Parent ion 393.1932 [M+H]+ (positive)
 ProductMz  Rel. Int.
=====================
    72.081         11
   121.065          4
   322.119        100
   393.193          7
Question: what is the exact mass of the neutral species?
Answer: 392.1848
Question: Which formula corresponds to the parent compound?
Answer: C22H24N4O3
Question: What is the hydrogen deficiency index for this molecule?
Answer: 13
Question: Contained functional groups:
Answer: amide, methoxy, tertiary amine, benzene ring, pyrrolidine, pyrimidine
Question: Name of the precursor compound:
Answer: N-[2-(4-methoxyphenyl)-2-(pyrrolidin-1-yl)ethyl]-4-oxo-3,4-dihydroquinazoline-2-carboxamide
Question: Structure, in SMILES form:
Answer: COc1ccc(C(CNC(=O)c2nc3ccccc3c(=O)[nH]2)N2CCCC2)cc1
Question: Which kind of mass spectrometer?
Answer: Bruker timsTOF Pro 2
Question: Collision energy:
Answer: 20 eV
Question: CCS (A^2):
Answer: 201.5
